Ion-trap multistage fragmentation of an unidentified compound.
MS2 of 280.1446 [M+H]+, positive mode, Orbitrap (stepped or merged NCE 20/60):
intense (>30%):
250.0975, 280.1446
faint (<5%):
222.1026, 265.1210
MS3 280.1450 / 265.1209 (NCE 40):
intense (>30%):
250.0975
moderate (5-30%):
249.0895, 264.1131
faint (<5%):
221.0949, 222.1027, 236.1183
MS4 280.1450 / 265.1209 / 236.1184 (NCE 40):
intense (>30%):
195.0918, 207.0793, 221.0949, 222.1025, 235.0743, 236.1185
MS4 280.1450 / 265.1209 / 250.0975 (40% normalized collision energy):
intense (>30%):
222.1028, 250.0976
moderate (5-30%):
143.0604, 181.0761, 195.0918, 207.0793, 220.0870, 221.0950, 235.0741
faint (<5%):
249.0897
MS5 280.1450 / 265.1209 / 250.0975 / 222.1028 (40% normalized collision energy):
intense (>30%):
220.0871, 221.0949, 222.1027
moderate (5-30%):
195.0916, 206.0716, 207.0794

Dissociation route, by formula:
C17H18N3O+, minus CH3 gives C16H15N3O+, minus CHO gives C15H14N3+
C17H18N3O+, minus CH3 gives C16H15N3O+, minus CH3 gives C15H12N3O+, minus CO gives C14H12N3+
Question: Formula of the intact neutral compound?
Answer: C17H17N3O
Question: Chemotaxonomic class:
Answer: Organonitrogen compounds / Amines
Question: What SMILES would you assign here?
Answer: COc1ccc(N(C)c2nc(C)nc3ccccc23)cc1
Question: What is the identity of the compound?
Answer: Verubulin
